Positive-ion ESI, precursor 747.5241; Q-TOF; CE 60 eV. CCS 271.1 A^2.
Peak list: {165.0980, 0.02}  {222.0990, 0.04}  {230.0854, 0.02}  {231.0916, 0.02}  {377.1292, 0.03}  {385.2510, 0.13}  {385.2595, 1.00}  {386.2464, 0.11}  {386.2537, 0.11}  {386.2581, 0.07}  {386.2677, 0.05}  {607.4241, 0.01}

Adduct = [2M+Na]+
Neutral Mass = 362.2682
Precursor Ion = C40H68N8NaO4+
Formula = C20H34N4O2
Rdbe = 6
Groups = urea; pyrazole
Smiles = CN(C(=O)NC1CCOC(c2ccnn2C)C1)C1CCCC1C(C)(C)C
